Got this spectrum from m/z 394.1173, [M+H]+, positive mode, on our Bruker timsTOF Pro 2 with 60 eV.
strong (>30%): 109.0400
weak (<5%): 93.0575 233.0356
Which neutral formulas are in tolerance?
C18H20ClN3O5 (+2.2 ppm), C17H20N3O6P (+2.7 ppm), C24H15N3O3 (-3.4 ppm), C14H22ClFN5O3P (-8.3 ppm); 147 CHNOPSFCl formulas within 10 ppm
What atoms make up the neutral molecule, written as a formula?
C18H20ClN3O5
What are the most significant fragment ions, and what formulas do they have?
109.0400 C5H5N2O+
Degrees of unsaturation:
10
Which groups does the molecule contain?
carboxylic acid, amide, benzene ring, pyrazole, aryl chloride
Any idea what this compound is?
2-{2-chloro-4-[3-methyl-1-(oxan-4-yl)-1H-pyrazole-5-amido]phenoxy}acetic acid
What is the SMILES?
Cc1cc(C(=O)Nc2ccc(OCC(=O)O)c(Cl)c2)n(C2CCOCC2)n1
